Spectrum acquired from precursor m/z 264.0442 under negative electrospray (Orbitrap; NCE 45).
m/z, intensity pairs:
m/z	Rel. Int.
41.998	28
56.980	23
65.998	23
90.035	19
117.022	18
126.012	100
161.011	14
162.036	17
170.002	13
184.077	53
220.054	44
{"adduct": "[M-H]-", "formula": "C13H12ClNO3", "smiles": "O=C(O)c1ccc(NC(=O)C2CC=CC2)cc1Cl"}
